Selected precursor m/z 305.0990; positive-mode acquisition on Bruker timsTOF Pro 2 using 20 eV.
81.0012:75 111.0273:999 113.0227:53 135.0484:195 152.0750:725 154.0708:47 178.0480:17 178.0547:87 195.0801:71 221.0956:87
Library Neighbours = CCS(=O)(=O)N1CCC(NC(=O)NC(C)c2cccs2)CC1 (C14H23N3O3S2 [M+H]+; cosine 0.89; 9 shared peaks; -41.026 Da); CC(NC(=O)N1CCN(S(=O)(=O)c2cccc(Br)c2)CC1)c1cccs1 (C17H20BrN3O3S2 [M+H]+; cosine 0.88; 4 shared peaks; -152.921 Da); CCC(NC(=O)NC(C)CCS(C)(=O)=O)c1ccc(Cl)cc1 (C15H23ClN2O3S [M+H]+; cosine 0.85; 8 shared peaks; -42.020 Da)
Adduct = [M+H]+
Formula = C12H20N2O3S2
Precursor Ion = C12H21N2O3S2+
Fragments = 152.0750 C5H14NO2S+, 135.0484 C5H11O2S+, 111.0273 C6H7S+
Smiles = CC(CCS(C)(=O)=O)NC(=O)NC(C)c1cccs1
